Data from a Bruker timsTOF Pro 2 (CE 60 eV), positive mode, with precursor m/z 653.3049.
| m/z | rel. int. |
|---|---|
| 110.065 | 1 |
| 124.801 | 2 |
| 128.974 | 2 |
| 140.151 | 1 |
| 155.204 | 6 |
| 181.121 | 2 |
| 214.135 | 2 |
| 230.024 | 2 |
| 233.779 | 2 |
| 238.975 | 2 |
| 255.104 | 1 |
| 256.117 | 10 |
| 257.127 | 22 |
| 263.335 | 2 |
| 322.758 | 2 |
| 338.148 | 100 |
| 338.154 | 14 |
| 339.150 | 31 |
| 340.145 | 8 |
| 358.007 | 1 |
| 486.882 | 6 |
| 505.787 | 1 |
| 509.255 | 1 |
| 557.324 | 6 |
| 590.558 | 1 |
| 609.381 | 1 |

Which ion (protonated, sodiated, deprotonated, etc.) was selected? [2M+Na]+
Suggest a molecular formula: C17H21N3O3
Annotated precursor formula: C34H42N6NaO6+
Assign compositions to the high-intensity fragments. 338.148 C17H21N3NaO3+
Structure, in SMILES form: CNC(=O)C1CCCCN1C(=O)CC1C(=O)Nc2ccccc21
